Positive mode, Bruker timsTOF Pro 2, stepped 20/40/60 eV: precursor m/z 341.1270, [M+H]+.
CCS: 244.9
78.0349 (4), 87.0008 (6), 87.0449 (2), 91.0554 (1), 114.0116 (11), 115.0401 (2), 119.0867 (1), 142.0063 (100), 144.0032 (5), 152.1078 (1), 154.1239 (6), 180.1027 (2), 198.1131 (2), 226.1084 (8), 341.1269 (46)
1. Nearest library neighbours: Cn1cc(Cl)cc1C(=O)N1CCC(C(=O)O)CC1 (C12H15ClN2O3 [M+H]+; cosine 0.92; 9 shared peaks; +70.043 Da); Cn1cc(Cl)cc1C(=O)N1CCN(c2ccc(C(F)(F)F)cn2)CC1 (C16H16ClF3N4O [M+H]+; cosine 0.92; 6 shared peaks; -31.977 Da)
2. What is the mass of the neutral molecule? 340.1190
3. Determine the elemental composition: C16H21ClN2O4
4. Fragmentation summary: 226.1084 C11H16NO4+; 154.1239 C9H16NO+; 142.0063 C6H5ClNO+; 114.0116 C5H5ClN+; 78.0349 C5H4N+
5. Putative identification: (2R,5S)-5-[1-(4-chloro-1-methyl-1H-pyrrole-2-carbonyl)piperidin-4-yl]oxolane-2-carboxylic acid
6. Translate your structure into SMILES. Cn1cc(Cl)cc1C(=O)N1CCC(C2CCC(C(=O)O)O2)CC1
